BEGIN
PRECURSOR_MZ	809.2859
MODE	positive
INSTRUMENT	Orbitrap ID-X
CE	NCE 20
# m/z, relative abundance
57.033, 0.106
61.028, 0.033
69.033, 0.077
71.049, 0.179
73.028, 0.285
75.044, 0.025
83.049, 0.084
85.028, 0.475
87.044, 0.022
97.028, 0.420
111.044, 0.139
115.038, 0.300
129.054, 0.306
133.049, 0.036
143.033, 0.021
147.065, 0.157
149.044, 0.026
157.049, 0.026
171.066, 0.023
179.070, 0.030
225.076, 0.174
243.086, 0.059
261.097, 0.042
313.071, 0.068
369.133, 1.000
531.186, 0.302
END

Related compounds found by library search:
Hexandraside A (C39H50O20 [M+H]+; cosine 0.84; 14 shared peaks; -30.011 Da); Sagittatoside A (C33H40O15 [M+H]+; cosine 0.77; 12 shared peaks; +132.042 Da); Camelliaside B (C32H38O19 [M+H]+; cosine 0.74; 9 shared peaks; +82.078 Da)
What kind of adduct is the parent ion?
[M+H]+
Q: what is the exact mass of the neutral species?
808.2790
State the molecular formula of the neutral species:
C38H48O19
Main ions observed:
531.186 C27H31O11+, 369.133 C21H21O6+, 129.054 C6H9O3+, 97.028 C5H5O2+, 85.028 C4H5O2+
2D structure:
COc1ccc(-c2oc3c(CC=C(C)C)c(OC4OC(CO)C(O)C(O)C4O)cc(O)c3c(=O)c2OC2OC(C)C(O)C(O)C2OC2OCC(O)C(O)C2O)cc1
Which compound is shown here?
Epimedin B
What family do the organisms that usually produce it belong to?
Berberidaceae
